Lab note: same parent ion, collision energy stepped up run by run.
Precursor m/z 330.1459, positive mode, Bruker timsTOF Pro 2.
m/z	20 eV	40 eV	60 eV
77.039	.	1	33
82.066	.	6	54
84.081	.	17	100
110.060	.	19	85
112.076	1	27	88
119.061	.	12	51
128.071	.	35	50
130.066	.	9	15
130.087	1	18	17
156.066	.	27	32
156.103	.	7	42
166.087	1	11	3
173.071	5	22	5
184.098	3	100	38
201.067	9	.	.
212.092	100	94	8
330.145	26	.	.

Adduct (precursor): [M+H]+. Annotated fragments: 184.098 C9H14NO3+, 173.071 C10H9N2O+, 166.087 C9H12NO2+, 156.103 C8H14NO2+, 156.066 C7H10NO3+, 130.087 C6H12NO2+, 128.071 C6H10NO2+, 119.061 C7H7N2+. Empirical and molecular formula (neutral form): C17H19N3O4. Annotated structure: O=C(O)C1CCN(C(=O)CCc2nc(-c3ccccc3)no2)CC1.
